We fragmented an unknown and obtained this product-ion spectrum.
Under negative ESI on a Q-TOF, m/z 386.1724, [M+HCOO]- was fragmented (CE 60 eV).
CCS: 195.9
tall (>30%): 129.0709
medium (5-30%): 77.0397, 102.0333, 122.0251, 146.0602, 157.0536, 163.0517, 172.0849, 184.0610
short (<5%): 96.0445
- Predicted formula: C19H23N3O3
- Which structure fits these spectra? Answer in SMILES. Cc1noc(C2CC2)c1NC(=O)NC(c1ccccc1)C1CCCO1
